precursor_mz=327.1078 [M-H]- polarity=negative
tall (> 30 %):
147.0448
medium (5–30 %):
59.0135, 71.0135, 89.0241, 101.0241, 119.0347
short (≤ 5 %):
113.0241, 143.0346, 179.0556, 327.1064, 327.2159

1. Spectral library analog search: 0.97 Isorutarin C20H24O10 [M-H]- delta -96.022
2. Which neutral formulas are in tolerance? C13H22F2O5S (-1.6 ppm), C15H20O8 (-2.3 ppm), C12H26ClN2O2PS (+2.9 ppm); 30 CHNOPSFCl formulas within 5 ppm
3. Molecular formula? C15H20O8
4. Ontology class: Fatty Acyls / Fatty acyl glycosides
5. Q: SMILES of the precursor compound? O=C(CCOC1OC(CO)C(O)C(O)C1O)c1ccc(O)cc1
6. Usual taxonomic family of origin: Pinaceae
7. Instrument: Orbitrap ID-X
8. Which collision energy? NCE 20%
